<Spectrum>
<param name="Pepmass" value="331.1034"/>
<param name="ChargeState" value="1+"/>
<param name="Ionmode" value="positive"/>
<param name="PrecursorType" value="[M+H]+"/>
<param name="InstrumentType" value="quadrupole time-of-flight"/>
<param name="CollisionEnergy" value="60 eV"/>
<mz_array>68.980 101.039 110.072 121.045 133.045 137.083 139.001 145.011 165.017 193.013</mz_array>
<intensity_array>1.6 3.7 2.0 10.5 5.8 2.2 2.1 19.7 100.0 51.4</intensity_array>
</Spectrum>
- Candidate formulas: C15H20ClFN2OS (-2.3 ppm), C8H17ClF2N8S (+2.4 ppm), C16H15FN4OS (+3.2 ppm), C13H13F3N4O3 (+6.5 ppm), C15H14F4N2O2 (-9.1 ppm); 74 CHNOPSFCl formulas within 10 ppm
- What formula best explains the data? C16H15FN4OS
- Ion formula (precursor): C16H16FN4OS+
- DBE: 11
- Resolved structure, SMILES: Cc1c(C(=O)N2CCn3c(C)nnc3C2)sc2ccc(F)cc12
- Compound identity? 7-(5-fluoro-3-methyl-1-benzothiophene-2-carbonyl)-3-methyl-5H,6H,7H,8H-[1,2,4]triazolo[4,3-a]pyrazine
